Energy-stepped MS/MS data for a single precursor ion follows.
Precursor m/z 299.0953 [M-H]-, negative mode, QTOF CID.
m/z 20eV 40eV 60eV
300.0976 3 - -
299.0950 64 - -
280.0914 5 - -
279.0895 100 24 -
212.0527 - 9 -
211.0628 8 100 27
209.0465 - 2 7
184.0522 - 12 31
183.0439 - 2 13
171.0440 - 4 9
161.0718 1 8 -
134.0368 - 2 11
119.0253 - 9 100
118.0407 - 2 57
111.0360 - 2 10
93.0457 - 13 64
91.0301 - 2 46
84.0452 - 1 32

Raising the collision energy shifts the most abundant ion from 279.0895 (C15H11N4O2-) to 119.0253 (C6H3N2O-).
Q: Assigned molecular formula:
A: C15H13FN4O2
Q: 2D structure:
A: O=C(Nc1ccncc1F)c1ccnc(NC(=O)C2CC2)c1
